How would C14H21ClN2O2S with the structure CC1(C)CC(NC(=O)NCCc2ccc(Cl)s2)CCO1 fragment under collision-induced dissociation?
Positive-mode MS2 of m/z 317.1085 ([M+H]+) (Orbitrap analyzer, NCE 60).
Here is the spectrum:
mid-size peaks [5-30%]: 44.0495 [C2H6N+],214.0865,232.0971
big peaks [above 30% of base peak]: 55.0543 [C4H7+],56.0495 [C3H6N+],67.0542 [C5H7+],69.0698 [C5H9+],74.0600 [C3H8NO+],95.0855 [C7H11+],144.9874 [C6H6ClS+],170.0602,188.0708
